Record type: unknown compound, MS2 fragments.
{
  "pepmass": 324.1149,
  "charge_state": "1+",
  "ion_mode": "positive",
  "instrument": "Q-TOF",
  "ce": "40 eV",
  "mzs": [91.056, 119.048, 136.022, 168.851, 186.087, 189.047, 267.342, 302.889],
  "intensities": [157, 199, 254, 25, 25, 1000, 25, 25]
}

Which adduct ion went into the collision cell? [M+H-2H2O]+
Deduce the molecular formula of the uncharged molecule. C18H18FN3O4
Assigned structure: O=C(c1cc(-c2ccc(F)cc2)[nH]n1)N1CC2COCCC2(C(=O)O)C1
State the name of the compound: (3aS,7aS)-2-[5-(4-fluorophenyl)-1H-pyrazole-3-carbonyl]-octahydropyrano[3,4-c]pyrrole-7a-carboxylic acid
